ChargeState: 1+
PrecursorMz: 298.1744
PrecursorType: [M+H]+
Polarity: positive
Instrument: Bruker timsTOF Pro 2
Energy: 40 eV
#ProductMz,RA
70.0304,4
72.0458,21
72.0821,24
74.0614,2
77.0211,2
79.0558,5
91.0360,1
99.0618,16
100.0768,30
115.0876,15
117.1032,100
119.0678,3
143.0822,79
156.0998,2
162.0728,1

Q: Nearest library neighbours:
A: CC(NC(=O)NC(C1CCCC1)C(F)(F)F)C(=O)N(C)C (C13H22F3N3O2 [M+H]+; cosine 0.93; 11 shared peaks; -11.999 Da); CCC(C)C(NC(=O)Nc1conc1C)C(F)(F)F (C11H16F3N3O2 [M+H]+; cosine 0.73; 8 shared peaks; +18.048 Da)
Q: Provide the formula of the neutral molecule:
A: C12H22F3N3O2
Q: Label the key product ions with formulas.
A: 143.0822 C6H11N2O2+, 117.1032 C5H13N2O+, 115.0876 C5H11N2O+, 100.0768 C5H10NO+, 99.0618 C6H8F+, 72.0821 C4H10N+, 72.0458 C3H6NO+, 70.0304 C3H4NO+
Q: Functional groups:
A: amide; urea; trifluoromethyl
Q: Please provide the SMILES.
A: CCC(C)C(NC(=O)NC(C)C(=O)N(C)C)C(F)(F)F
